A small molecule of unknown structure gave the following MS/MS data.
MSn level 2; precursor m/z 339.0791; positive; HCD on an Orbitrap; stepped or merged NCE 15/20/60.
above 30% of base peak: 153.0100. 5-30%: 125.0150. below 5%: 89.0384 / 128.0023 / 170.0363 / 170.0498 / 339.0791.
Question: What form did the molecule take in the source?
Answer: [M+H]+
Question: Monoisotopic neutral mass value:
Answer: 338.0717
Question: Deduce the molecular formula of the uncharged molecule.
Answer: C13H15ClN6OS
Question: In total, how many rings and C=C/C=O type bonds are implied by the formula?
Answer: 9
Question: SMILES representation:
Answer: CCCn1nnc(NC(=S)NC(=O)c2ccc(C)cc2Cl)n1
